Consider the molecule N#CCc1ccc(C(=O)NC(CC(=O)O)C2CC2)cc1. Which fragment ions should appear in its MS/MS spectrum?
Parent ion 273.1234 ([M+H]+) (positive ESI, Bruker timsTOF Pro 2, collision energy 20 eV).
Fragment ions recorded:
67.054 3
71.049 20
95.050 23
113.060 34
144.045 80
161.071 100
213.103 50
255.113 6
273.124 54
Collision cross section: 168.1
